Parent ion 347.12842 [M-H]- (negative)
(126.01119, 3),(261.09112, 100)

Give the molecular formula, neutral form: C17H21ClN4O2
Identify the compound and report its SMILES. Cc1ccc(NCCNC(=O)C(C)(C)Oc2ccc(Cl)cc2)nn1
Instrument: Orbitrap ID-X
Energy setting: 20% (normalized)
